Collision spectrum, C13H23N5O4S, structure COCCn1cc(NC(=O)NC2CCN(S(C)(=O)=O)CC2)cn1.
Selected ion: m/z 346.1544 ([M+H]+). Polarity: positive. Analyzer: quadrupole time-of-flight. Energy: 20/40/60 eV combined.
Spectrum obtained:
Major (above 30% of base peak): [142.098 [C6H12N3O+], 346.155 [C13H24N5O4S+], 162.059 [C6H12NO2S+], 84.081 [C5H10N+], 168.077 [C7H10N3O2+]]
Moderate (5-30%): [179.085 [C6H15N2O2S+], 136.051 [C6H6N3O+], 108.012 [C2H6NO2S+], 109.040 [C5H5N2O+], 83.061 [C4H7N2+], 81.045 [C4H5N2+], 83.073 [C5H9N+]]
